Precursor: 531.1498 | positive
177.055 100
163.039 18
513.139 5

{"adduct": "[M+H]+", "candidate_formulas": "C26H26O12 (+0.2 ppm), C17H34ClF2N2O8PS (-0.9 ppm), C16H32F2N2O11S2 (+1.8 ppm), C25H30ClF2O6P (-2.1 ppm); 300 CHNOPSFCl formulas within 5 ppm", "formula": "C26H26O12", "fragments": "513.139 C26H25O11+; 177.055 C10H9O3+; 163.039 C9H7O3+", "class": "Organic oxygen compounds > Organooxygen compounds > Alcohols and polyols", "smiles": "COc1ccc(C=CC(=O)OC2C(O)CC(O)(C(=O)O)CC2OC(=O)C=Cc2ccc(O)c(O)c2)cc1O", "instrument": "Orbitrap ID-X", "collision_energy": "15% (normalized)"}
